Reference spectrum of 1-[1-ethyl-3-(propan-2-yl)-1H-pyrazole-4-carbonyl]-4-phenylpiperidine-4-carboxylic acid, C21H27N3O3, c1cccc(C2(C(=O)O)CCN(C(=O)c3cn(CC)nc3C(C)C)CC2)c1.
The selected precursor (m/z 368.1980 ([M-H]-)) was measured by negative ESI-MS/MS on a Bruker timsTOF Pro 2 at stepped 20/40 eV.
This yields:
137.105 5
180.111 10
186.088 3
186.093 7 C12H12NO-
206.134 12
220.143 6
227.121 4 C14H15N2O-
255.154 5
296.172 4
296.185 4
297.181 5
323.192 6
324.210 100 C20H26N3O-
